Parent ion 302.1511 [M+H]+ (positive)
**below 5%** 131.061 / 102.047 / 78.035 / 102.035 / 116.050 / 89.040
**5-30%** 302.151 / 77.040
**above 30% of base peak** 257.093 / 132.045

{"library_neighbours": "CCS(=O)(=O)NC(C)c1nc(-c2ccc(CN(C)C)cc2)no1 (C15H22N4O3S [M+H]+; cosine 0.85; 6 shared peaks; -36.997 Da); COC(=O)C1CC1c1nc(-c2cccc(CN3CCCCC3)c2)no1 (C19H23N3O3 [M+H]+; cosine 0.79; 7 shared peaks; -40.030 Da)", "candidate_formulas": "C14H24NO4P (-1.6 ppm), C16H19N3O3 (+3.9 ppm), C14H16FN7 (-4.3 ppm), C11H17F2N7O (-8.1 ppm), C16H22ClF2N (+9.8 ppm); 30 CHNOPSFCl formulas within 10 ppm", "formula": "C16H19N3O3", "fragments": "257.093 C14H13N2O3+, 77.040 C6H5+", "neutral_losses": "C2H7N (dimethylamine or ethylamine) to 257.093", "diagnostic_ions": "77.040 = phenyl", "smiles": "o1nc(-c2ccc(CN(C)C)cc2)nc1C1CC1C(=O)OC", "name": "methyl 2-(3-{4-[(dimethylamino)methyl]phenyl}-1,2,4-oxadiazol-5-yl)cyclopropane-1-carboxylate", "instrument": "Bruker timsTOF Pro 2", "collision_energy": "20/40/60 eV combined"}
